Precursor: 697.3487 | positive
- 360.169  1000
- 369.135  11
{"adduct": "[2M+Na]+", "formula": "C20H23N3O2", "fragments": "360.169 C20H23N3NaO2+", "instrument": "Bruker timsTOF Pro 2", "collision_energy": "stepped 20/40/60 eV", "ccs": "258.4"}
